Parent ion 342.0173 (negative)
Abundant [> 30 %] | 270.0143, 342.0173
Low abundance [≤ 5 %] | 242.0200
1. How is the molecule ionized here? [M-H]-
2. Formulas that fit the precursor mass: C16H10FN3OS2 (-1.0 ppm), C8H15Cl2F3N3O2P (+4.3 ppm), C19H6FN3OS (+8.8 ppm), C12H16Cl2FNO3S (+9.8 ppm); 118 CHNOPSFCl formulas within 10 ppm
3. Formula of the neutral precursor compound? C16H10FN3OS2
4. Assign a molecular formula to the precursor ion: C16H9FN3OS2-
5. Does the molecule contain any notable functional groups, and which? benzene ring, thiophene, thiazole, pyrimidine, aryl fluoride
6. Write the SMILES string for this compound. c1(-c2ccc(F)cc2)cc2nc(-c3nc(C)cs3)[nH]c(=O)c2s1
7. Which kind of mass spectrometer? Bruker timsTOF Pro 2
8. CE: 40 eV
9. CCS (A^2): 193.3
